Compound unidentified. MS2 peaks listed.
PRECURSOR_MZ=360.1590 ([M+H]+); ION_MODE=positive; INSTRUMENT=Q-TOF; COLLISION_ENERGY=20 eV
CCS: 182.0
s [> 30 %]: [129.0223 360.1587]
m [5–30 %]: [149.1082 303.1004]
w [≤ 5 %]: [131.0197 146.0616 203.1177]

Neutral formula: C18H22ClN5O. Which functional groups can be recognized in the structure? lactam, secondary amine, pyridine, pyrazole, aryl chloride. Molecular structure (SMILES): C1CC1N1C(=O)CC(CNCc2c(Cl)cnn2C)C1c1cccnc1.
